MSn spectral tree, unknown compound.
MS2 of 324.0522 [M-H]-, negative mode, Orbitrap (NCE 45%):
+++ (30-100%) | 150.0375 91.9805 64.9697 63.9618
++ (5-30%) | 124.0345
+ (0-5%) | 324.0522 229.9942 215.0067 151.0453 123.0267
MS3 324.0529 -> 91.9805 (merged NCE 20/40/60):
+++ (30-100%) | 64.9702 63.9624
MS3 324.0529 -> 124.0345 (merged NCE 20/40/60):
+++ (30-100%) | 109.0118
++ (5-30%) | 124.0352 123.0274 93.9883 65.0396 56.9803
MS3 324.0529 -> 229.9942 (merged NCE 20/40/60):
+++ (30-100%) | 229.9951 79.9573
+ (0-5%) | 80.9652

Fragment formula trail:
C15H15FNO2S2- -(C14H13FS)-> CH2NO2S-
C15H15FNO2S2- -(C8H7FNO2S)-> C7H8S-
Formula: C15H16FNO2S2
Smiles: O=S(=O)(Cc1ccc(F)cc1)NCC1(c2cccs2)CC1
